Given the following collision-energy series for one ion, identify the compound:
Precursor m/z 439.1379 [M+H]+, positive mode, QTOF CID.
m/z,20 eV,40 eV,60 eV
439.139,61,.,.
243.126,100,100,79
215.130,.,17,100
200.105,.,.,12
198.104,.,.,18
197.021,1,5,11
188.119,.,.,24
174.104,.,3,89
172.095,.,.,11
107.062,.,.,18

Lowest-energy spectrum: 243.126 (C13H15N4O+) on top. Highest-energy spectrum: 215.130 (C12H15N4+) on top.
FRAGMENTS: 243.126 C13H15N4O+; 215.130 C12H15N4+; 198.104 C12H12N3+; 107.062 C6H7N2+
FORMULA: C21H22N6OS2
SMILES: Cc1cc(C)nc(-n2nc(C)c(CC(=O)Nc3nc(-c4ccc(C)s4)cs3)c2C)n1
